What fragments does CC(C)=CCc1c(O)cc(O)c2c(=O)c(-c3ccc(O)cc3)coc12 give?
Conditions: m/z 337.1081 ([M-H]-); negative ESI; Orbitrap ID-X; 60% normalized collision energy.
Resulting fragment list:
| m/z (Th) | intensity |
| ---: | ---: |
| 133.029 | 14 |
| 161.024 | 10 |
| 189.019 | 14 |
| 198.068 | 20 |
| 225.055 | 37 |
| 226.063 | 44 |
| 237.055 | 17 |
| 238.063 | 8 |
| 253.050 | 73 |
| 254.058 | 11 |
| 265.050 | 12 |
| 281.045 | 44 |
| 282.053 | 100 |
| 321.077 | 9 |
| 337.108 | 15 |
